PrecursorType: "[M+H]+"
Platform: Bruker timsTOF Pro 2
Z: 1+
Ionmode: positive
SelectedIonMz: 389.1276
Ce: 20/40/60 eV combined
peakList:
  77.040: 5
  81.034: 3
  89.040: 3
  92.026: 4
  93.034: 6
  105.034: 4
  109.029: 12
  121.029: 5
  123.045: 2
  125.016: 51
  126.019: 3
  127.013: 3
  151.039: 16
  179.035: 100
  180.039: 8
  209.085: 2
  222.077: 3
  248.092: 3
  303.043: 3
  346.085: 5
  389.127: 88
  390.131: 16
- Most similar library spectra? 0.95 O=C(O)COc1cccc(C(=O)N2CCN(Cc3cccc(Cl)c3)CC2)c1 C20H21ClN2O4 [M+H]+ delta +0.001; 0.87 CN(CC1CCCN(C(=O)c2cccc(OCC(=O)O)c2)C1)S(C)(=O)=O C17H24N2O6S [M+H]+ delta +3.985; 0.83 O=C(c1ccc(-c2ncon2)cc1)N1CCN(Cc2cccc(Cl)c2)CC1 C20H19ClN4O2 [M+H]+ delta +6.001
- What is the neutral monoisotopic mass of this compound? 388.1190
- Which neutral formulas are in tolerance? C18H26ClFN2S2 (-1.7 ppm), C20H21ClN2O4 (+3.4 ppm), C15H26F2O5S2 (+3.5 ppm), C14H28O8S2 (-5.8 ppm); 153 CHNOPSFCl formulas within 10 ppm
- What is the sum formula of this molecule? C20H21ClN2O4
- Give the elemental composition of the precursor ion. C20H22ClN2O4+
- Substructure-indicative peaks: 125.016 = chlorobenzyl, 105.034 = benzoyl, 77.040 = phenyl
- Structure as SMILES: Clc1ccccc1CN1CCN(C(=O)c2cccc(OCC(=O)O)c2)CC1
